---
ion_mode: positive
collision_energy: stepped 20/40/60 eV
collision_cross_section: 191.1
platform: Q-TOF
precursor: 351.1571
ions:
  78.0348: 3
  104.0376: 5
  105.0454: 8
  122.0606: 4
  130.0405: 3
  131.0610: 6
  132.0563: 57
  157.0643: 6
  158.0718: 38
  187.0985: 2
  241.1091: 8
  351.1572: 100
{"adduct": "[M+H]+", "candidate_formulas": "C18H18N6O2 (+2.0 ppm), C8H25ClFN8O2P (-3.5 ppm), C11H23N6O5P (+8.8 ppm), C23H18N4 (-9.5 ppm); 73 CHNOPSFCl formulas within 10 ppm", "formula": "C18H18N6O2", "fragments": "158.0718 C9H8N3+; 132.0563 C7H6N3+; 105.0454 C6H5N2+", "smiles": "n1ccc(N2CC(N3CC(c4nc(C5CC5)no4)CC3=O)C2)c(C#N)c1"}
